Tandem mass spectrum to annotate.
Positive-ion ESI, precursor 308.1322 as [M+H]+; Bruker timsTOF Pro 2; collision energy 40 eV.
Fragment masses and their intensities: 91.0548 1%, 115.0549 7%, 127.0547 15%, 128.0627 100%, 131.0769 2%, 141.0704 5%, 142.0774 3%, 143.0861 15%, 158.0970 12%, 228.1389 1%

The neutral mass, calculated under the [M+H]+ assumption, is 308.1322 - 1.0073 = 307.1249 Da.
30 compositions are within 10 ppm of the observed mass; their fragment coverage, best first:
C16H21NO3S +2.3 ppm, 100%
C14H18FN5S -5.8 ppm, 100%
C9H18FN7O2S +7.3 ppm, 100%
Tie-break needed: C16H21NO3S = C14H18FN5S on fragment coverage. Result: C16H21NO3S (+2.3 ppm, RDBE 7).
Main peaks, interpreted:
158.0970 C11H12N+, loss of C5H10O3S
143.0861 C11H11+, loss of C5H11NO3S
141.0704 C11H9+, loss of C5H13NO3S
128.0627 C10H8+, loss of C6H14NO3S
127.0547 C10H7+, loss of C6H15NO3S
115.0549 C9H7+, loss of C7H15NO3S
Fragments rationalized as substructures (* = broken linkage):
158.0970 *N1Cc2ccccc2C2(CC2)C1
143.0861 *Cc1ccccc1C1(C*)CC1
141.0704 *Cc1ccccc1C1(C*)CC1
115.0549 *c1ccccc1C1(*)CC1
So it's CC(C)(C(=O)N1Cc2ccccc2C2(CC2)C1)S(C)(=O)=O, which fits C16H21NO3S.
